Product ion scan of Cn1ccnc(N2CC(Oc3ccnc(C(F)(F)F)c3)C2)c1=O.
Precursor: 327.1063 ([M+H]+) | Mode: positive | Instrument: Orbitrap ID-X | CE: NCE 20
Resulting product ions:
327.1067 100
164.0819 15
138.0662 11
